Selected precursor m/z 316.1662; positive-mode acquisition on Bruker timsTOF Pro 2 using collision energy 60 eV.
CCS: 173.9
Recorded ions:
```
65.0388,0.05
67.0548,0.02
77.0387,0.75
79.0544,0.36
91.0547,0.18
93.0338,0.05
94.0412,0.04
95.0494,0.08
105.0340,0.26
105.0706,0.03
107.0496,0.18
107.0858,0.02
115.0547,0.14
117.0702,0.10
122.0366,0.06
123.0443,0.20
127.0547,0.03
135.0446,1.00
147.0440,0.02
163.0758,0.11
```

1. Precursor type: [M+H]+
2. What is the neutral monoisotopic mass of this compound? 315.1583
3. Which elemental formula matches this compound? C17H21N3O3
4. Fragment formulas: 135.0446 C8H7O2+; 79.0544 C6H7+; 77.0387 C6H5+
5. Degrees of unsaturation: 9
6. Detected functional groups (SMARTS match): alcohol; secondary amine; benzene ring; pyrazole
7. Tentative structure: OC1CC(NCc2cccc3c2OCCCO3)C1n1cccn1
